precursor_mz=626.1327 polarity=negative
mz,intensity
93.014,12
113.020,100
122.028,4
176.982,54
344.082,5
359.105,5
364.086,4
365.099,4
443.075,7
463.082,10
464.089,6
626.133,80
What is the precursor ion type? [M-H]-
Deduce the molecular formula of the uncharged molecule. C29H27F2N5O5S2
Key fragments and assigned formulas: 176.982 C6H3F2O2S-, 122.028 C3H8NO2S-, 93.014 C6H2F-
Functional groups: methoxy, tertiary amine, sulfonamide, benzene ring, pyridine, piperazine, aryl fluoride
Deduced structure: C(C#Cc1ccnc2ccc(-c3cnc(OC)c(NS(=O)(=O)c4ccc(F)cc4F)c3)cc12)N1CCN(S(C)(=O)=O)CC1
Instrument: Orbitrap ID-X
Energy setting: NCE 20/45/60 merged
